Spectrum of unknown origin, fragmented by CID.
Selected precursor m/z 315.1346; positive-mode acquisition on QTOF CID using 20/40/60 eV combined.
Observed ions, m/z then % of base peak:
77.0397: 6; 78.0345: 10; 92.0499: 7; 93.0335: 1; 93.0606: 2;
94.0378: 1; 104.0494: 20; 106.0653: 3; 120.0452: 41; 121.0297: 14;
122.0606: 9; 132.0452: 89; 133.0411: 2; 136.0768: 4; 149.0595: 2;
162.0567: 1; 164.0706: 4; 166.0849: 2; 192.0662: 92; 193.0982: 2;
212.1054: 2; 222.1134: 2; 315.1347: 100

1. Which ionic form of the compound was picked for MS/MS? [M+H]+
2. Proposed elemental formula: C17H18N2O4
3. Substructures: amide, methoxy, benzene ring
4. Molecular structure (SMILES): N(C(=O)c1ccc(NC(=O)COC)cc1)c1ccc(OC)cc1
